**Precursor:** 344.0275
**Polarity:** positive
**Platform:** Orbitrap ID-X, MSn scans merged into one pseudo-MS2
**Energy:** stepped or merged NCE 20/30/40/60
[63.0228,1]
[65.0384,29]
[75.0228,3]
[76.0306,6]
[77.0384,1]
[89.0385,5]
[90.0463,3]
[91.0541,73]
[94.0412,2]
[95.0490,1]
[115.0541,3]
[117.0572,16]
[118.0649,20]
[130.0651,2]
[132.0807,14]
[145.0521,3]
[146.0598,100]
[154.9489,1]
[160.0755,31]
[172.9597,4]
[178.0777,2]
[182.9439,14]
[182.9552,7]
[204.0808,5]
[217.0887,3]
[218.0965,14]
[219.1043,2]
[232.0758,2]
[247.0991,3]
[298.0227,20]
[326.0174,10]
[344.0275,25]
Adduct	[M+H]+
Formula	C17H14BrNO2
Fragments	298.0227 C16H13BrN+, 218.0965 C16H12N+, 182.9439 C7H4BrO+, 160.0755 C10H10NO+, 146.0598 C9H8NO+, 118.0649 C8H8N+, 117.0572 C8H7N+, 91.0541 C7H7+
Diagnostic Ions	91.0541 = benzyl/tropylium
Smiles	CN1C(=O)C(CC(=O)c2ccc(Br)cc2)c2ccccc21
